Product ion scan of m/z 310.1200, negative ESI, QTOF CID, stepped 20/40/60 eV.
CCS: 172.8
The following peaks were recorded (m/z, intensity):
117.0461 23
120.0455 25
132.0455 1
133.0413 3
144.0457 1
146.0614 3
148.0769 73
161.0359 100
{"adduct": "[M-H]-", "formula": "C17H17N3O3", "smiles": "O=C(NCC(=O)N1CCCc2cccc(O)c21)c1cccnc1", "name": "N-[2-(8-hydroxy-1,2,3,4-tetrahydroquinolin-1-yl)-2-oxoethyl]pyridine-3-carboxamide"}
